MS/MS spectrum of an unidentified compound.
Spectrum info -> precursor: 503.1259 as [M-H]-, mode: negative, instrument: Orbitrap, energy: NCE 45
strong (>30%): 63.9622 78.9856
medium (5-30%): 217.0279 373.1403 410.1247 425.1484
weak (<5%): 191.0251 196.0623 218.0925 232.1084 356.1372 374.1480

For [M-H]- the neutral molecule weighs 503.1259 + 1.0073 = 504.1332.
Accurate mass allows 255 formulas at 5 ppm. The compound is C22H25ClN6O4S (-2.9 ppm, 13 rings plus double bonds).
Major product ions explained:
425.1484 C21H22ClN6O2-, loss of CH2O2S
196.0623 C10H6N5-, loss of C12H18ClNO4S
78.9856 CH3O2S-, loss of C21H21ClN6O2
63.9622 O2S-, loss of C22H24ClN6O2
Fragment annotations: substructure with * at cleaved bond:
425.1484 *Nc1ccccc1Nc1nc(Nc2ccc(N3CCOCC3)cc2OC)ncc1Cl
78.9856 *S(C)(=O)=O
Assign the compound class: Oxazinanes / Morpholines
In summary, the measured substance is c1(N2CCOCC2)ccc(Nc2ncc(Cl)c(Nc3ccccc3NS(C)(=O)=O)n2)c(OC)c1, of composition C22H25ClN6O4S.
